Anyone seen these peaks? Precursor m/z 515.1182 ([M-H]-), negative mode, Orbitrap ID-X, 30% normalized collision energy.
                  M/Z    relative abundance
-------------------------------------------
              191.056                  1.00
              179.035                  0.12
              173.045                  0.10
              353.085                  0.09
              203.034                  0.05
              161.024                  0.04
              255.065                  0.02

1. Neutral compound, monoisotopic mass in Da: 516.1268
2. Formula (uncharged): C25H24O12
3. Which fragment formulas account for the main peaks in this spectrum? 191.056 C7H11O6-, 179.035 C9H7O4-, 173.045 C7H9O5-
4. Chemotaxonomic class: Organooxygen compounds / Alcohols and polyols
5. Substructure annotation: carboxylic acid, ester, phenol, alcohol, benzene ring
6. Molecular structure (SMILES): O=C(C=Cc1ccc(O)c(O)c1)OC1CC(OC(=O)C=Cc2ccc(O)c(O)c2)(C(=O)O)CC(O)C1O
7. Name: Cynarin
